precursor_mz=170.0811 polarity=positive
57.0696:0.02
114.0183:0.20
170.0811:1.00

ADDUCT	[M+H]+
FORMULA	C8H11NO3
SMILES	CC(C)(C)c1ncc(C(=O)O)o1
INSTRUMENT	Orbitrap ID-X
COLLISION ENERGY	20% (normalized)
